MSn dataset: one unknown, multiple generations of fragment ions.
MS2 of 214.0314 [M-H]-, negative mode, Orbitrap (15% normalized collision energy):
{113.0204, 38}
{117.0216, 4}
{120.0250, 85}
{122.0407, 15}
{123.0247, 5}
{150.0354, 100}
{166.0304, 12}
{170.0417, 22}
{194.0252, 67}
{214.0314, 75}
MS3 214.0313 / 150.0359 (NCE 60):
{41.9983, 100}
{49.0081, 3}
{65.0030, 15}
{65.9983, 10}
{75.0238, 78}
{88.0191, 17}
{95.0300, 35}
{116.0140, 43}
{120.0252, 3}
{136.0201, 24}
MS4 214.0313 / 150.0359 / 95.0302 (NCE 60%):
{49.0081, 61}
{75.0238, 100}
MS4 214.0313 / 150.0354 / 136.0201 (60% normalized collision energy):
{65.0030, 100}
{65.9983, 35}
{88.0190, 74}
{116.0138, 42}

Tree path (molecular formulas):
C9H6F2NO3-, minus CHFO2 gives C8H5FNO-, minus C2HNO gives C6H4F-
C9H6F2NO3-, minus CHFO2 gives C8H5FNO-, minus CH2 gives C7H3FNO-
Question: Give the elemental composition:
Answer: C9H7F2NO3
Question: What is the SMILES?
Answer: O=C(O)CNC(=O)c1ccc(F)cc1F
Question: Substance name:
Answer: 2-[(2,4-difluorophenyl)formamido]acetic acid
